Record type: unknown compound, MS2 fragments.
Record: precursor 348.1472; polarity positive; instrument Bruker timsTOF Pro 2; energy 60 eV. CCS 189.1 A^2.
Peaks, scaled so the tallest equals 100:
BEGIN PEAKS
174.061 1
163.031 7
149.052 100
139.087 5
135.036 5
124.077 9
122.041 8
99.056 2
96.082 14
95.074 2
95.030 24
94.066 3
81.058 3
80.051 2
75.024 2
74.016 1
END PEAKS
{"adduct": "[M+H]+", "formula": "C16H18FN5O3", "smiles": "C1(c2nc(-c3ccc(F)cc3)no2)CCCN(CC(=O)NC(N)=O)C1", "name": "(2-{3-[3-(4-fluorophenyl)-1,2,4-oxadiazol-5-yl]piperidin-1-yl}acetyl)urea"}
